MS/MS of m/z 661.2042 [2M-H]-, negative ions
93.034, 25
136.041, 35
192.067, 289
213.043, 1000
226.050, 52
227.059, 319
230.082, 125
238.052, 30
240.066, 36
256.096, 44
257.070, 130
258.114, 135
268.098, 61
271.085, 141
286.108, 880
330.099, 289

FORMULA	C17H17NO6
GROUPS	carboxylic acid; amide; benzene ring; furan
SMILES	Cc1oc(CNC(=O)c2ccc3c(c2)OCCCO3)cc1C(=O)O
INSTRUMENT	Bruker timsTOF Pro 2
COLLISION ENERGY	60 eV
CCS	251.2
